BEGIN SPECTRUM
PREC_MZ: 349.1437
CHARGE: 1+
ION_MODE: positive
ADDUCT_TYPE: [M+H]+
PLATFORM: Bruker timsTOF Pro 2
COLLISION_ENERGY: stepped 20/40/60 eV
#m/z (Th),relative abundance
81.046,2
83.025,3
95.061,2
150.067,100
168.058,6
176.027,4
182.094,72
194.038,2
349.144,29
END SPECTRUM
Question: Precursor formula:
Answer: C17H22ClN4O2+
Question: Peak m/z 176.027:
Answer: C10H7ClN+
Question: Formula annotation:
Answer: C17H21ClN4O2
Question: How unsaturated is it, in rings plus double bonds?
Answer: 9
Question: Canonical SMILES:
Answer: COCCc1cc(NC(=O)N2CCc3cc(Cl)ccc3C2)n(C)n1
